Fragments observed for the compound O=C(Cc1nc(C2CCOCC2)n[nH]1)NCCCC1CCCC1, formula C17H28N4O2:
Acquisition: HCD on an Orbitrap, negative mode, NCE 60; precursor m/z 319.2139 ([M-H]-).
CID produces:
# high, 30-100%
136.087
# mid, 5-30%
121.064 148.087 166.098
# low, 0-5%
134.072
